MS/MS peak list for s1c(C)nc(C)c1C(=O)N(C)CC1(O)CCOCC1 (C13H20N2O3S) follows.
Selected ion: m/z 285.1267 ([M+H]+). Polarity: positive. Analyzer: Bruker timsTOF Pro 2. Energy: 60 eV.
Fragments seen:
140.0171 | 29 <C6H6NOS+>; 114.0374 | 100 <C5H8NS+>; 113.0295 | 56 <C5H7NS+>; 112.0218 | 62 <C5H6NS+>; 82.0656 | 25 <C5H8N+>; 77.0392 | 22 <C6H5+>; 73.0111 | 42; 70.9956 | 79
CCS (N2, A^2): 167.9
